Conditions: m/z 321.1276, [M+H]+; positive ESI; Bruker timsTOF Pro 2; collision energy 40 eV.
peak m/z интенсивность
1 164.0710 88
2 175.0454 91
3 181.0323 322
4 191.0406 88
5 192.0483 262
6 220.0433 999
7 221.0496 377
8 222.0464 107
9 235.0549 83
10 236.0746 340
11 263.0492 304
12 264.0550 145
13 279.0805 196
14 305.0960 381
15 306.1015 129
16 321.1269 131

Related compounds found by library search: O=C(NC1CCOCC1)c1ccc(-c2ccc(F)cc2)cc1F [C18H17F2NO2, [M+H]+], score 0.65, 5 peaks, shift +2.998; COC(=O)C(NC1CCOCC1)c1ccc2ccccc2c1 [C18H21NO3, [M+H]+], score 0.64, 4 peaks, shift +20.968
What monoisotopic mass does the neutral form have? 320.1195
Formula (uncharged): C16H20N2O3S
Identify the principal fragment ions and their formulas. 305.0960 C15H17N2O3S+; 279.0805 C13H15N2O3S+; 263.0492 C12H11N2O3S+; 236.0746 C12H14NO2S+; 220.0433 C11H10NO2S+; 192.0483 C10H10NOS+; 191.0406 C10H9NOS+; 175.0454 C10H9NS+
Losses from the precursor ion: C3H6 (propene) to 279.0805
Groups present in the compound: amide, methoxy, benzene ring, thiazole
Candidate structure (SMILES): O(C)c1ccc(-c2nc(C)c(C(=O)NC(C)C)s2)cc1OC
